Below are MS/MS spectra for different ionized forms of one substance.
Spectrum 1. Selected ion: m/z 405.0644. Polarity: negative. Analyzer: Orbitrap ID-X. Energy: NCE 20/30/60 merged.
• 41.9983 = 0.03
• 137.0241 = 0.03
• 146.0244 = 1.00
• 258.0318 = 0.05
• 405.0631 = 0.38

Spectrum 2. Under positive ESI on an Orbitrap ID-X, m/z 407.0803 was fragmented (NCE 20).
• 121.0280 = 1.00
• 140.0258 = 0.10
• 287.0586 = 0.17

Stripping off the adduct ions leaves 406.0717 from 405.0644 as [M-H]-, 406.0730 from 407.0803 as [M+H]+.
Which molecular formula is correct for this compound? C22H15ClN2O4
Major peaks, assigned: from the [M-H]- precursor, 258.0318 C14H9ClNO2-, 146.0244 C8H4NO2-
Can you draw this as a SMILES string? O=C(Nc1ccc(Cl)cc1CN1C(=O)c2ccccc2C1=O)c1ccccc1O
Q: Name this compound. CPPHA
